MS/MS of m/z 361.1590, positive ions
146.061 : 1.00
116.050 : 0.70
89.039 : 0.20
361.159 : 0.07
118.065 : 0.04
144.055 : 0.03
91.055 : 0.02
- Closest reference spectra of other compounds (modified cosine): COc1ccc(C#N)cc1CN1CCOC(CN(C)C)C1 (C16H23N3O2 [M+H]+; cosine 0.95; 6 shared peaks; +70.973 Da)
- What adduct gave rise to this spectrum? [M+H]+
- Proposed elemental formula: C19H24N2O3S
- Assigned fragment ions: 146.061 C9H8NO+; 116.050 C8H6N+; 89.039 C7H5+
- Rings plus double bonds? 9
- Suggested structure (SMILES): COc1cc(C#N)ccc1CN1C2CC3CCC2(CS1(=O)=O)C3(C)C
- Which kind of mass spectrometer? Bruker timsTOF Pro 2
- CE: stepped 20/40/60 eV
- Collision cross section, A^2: 181.6
